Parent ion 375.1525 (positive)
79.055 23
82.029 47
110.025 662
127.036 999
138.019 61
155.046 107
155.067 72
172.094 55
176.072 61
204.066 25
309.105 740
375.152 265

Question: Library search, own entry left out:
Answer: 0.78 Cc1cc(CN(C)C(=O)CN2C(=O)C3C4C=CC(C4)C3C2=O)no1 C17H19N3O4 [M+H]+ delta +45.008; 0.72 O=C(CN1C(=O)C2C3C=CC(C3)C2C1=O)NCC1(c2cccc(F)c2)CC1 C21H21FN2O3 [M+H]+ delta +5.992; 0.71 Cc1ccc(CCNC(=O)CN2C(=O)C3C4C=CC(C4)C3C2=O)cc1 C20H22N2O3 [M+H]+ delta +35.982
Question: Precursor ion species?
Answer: [M+H]+
Question: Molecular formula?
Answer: C20H20F2N2O3
Question: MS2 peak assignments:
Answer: 309.105 C15H15F2N2O3+; 172.094 C9H12F2N+; 155.067 C9H9F2+; 155.046 C6H7N2O3+; 138.019 C6H4NO3+; 127.036 C7H5F2+; 82.029 C4H4NO+
Question: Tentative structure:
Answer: CC(Cc1c(F)cccc1F)NC(=O)CN1C(=O)C2C3C=CC(C3)C2C1=O
Question: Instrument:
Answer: Bruker timsTOF Pro 2
Question: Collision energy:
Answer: stepped 20/40/60 eV
Question: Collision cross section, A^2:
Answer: 181.8
